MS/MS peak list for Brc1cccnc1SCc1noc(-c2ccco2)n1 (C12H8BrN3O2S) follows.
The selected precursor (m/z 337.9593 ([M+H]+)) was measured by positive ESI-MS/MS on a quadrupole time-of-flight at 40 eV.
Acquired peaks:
m/z: 94.029 95.014 95.038 121.040 122.048 123.015 150.043 155.945 182.956 188.926 189.933 201.933 226.928 267.944
int: 40.9 26.4 5.4 3.8 7.1 3.8 24.1 65.7 14.5 11.3 100.0 8.2 14.2 5.5
assignment: - - - [C6H5N2O+] [C6H6N2O+] [C6H5NS+] [C7H6N2O2+] [C5H3BrN+] - - [C5H5BrNS+] [C6H5BrNS+] - -
